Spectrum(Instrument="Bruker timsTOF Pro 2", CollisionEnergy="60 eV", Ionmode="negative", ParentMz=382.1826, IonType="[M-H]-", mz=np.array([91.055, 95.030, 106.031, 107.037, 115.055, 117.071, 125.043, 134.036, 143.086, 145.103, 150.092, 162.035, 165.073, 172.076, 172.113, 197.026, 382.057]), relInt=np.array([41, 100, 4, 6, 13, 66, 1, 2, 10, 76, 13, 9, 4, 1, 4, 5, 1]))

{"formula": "C23H26FNO3", "smiles": "CC(C)(C(=O)N1CCC(Cc2ccccc2C(=O)O)CC1)c1ccc(F)cc1"}
